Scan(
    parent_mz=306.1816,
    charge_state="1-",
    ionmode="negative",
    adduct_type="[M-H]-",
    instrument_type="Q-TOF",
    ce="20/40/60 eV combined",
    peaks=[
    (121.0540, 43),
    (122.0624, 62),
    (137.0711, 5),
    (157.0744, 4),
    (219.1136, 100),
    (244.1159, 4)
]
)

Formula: C16H25N3O3
Smiles: Cc1ccc(O)c(CN2CCCC(O)(CC(=O)N(C)C)C2)n1
Name: 2-{3-hydroxy-1-[(3-hydroxy-6-methylpyridin-2-yl)methyl]piperidin-3-yl}-N,N-dimethylacetamide
